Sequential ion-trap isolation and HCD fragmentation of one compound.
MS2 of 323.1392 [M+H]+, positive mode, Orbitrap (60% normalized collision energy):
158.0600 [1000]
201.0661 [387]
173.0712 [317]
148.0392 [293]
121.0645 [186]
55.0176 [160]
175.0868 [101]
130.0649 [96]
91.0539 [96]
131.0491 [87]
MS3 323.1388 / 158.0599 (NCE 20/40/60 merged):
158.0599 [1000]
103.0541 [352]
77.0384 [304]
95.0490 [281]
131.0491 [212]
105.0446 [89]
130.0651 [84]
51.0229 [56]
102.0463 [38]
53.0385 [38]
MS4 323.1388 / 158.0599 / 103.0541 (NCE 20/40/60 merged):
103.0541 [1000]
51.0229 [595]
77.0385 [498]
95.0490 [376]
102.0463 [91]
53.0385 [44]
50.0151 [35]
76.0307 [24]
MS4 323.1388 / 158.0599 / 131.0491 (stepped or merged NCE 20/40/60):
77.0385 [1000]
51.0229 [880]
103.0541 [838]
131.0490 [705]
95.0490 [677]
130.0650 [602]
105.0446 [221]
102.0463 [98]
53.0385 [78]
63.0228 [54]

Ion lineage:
C19H19N2O3+, minus C9H11NO2 gives C10H8NO+, minus C2HNO gives C8H7+
C19H19N2O3+, minus C9H11NO2 gives C10H8NO+, minus CHN gives C9H7O+
1. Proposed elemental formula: C19H18N2O3
2. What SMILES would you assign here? COc1ccccc1CC(=O)NCc1ccc(-c2ccco2)nc1
